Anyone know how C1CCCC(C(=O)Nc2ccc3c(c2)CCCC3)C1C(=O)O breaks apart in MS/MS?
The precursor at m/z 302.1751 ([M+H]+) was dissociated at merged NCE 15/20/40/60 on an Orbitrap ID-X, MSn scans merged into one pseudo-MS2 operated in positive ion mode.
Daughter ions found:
79.0540/6% "C6H7+"
81.0696/34% "C6H9+"
83.0853/7% "C6H11+"
91.0541/31% "C7H7+"
106.0649/61% "C7H8N+"
131.0728/9% "C9H9N+"
146.0962/65% "C10H12N+"
148.1118/100% "C10H14N+"
155.0700/11% "C8H11O3+"
174.0913/49% "C11H12NO+"
256.1695/15% "C17H22NO+"
284.1646/92% "C18H22NO2+"
302.1747/24% "C18H24NO3+"
